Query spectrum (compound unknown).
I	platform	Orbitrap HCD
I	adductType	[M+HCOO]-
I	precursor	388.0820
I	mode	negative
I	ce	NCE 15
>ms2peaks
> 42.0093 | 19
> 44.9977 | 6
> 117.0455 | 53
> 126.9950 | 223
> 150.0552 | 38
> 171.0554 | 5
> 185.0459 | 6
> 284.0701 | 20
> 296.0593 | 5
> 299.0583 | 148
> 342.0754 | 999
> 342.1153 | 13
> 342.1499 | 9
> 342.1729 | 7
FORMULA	C16H14ClN5O2
SMILES	O=C(COc1ccc(Cl)cc1)NCc1nnnn1-c1ccccc1
